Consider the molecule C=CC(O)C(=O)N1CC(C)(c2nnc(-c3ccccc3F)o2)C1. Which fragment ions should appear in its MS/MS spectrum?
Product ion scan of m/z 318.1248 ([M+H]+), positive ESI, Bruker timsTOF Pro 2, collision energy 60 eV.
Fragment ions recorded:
95.029=43 / 96.044=26 / 102.034=36 / 109.045=17 / 122.041=53 / 123.024=100 / 142.053=19 / 177.082=23
